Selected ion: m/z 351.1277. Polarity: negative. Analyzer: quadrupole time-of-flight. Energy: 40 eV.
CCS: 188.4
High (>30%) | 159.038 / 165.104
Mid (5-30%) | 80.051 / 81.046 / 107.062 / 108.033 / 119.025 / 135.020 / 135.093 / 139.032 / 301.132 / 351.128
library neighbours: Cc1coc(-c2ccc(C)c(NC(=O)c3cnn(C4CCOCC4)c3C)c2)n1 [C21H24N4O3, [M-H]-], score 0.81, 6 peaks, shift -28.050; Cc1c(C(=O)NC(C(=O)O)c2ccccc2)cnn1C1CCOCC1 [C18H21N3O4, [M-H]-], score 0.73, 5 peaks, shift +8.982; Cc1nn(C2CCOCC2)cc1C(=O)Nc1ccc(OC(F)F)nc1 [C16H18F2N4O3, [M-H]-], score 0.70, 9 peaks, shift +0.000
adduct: [M-H]-
candidate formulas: C16H18F2N4O3 (+0.8 ppm), C13H24F4O4S (+5.2 ppm), C16H21FN4O2S (-5.5 ppm); 78 CHNOPSFCl formulas within 10 ppm
formula: C16H18F2N4O3
fragments: 159.038 C6H5F2N2O-, 107.062 C6H7N2-, 81.046 C4H5N2-
smiles: Cc1c(C(=O)Nc2ccc(OC(F)F)nc2)cnn1C1CCOCC1
